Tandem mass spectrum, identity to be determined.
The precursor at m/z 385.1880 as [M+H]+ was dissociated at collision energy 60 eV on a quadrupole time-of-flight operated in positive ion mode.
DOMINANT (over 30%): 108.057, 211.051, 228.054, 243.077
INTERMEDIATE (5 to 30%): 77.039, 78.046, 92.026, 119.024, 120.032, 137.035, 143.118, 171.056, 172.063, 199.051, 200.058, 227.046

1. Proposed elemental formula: C20H24N4O4
2. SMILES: c1cc(OC)ccc1Oc1ccc(NC(=O)N2CCN3CCOCC3C2)cn1
